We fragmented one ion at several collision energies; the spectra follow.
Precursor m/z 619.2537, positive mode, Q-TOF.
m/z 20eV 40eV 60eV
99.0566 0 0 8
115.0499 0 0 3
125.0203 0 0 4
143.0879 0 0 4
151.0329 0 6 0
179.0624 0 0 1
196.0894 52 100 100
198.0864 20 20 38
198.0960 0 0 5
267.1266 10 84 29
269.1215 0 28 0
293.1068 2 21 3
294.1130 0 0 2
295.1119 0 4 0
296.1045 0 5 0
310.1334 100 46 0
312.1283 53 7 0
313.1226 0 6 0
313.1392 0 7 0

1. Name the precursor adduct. [2M+H]+
2. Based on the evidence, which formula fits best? C15H20ClN3O2
3. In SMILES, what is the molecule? c1(Cl)cccc(C2CCCCN2C(=O)C(C)NC(N)=O)c1
4. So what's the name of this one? [(2S)-1-[2-(3-chlorophenyl)piperidin-1-yl]-1-oxopropan-2-yl]urea
